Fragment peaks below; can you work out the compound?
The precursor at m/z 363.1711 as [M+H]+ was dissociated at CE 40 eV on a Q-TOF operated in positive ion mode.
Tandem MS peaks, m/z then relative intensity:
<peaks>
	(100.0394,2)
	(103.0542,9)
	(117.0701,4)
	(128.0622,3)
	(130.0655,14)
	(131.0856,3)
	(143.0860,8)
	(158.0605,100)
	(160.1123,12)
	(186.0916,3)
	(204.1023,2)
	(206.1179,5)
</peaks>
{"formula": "C22H22N2O3", "smiles": "Cc1ccc2cc(C(=O)N3CCC(C(=O)O)(c4ccccc4)CC3)[nH]c2c1", "name": "1-(6-methyl-1H-indole-2-carbonyl)-4-phenylpiperidine-4-carboxylic acid"}
